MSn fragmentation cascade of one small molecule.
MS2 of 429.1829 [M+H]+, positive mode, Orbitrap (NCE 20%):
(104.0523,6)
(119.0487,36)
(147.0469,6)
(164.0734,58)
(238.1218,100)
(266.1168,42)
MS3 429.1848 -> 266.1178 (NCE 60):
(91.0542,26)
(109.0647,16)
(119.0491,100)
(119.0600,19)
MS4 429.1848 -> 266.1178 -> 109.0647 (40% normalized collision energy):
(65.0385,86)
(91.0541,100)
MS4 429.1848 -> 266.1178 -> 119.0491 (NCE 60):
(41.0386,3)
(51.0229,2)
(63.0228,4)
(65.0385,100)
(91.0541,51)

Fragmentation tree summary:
C23H29N2O4S+ -(C6H13NO2S)-> C17H16NO2+ -(C9H9NO)-> C8H7O+
MolecularFormula: C23H28N2O4S
Which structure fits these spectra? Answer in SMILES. COC(=O)C(CCSC)NC(=O)C(Cc1ccccc1)NC(=O)c1ccc(C)cc1
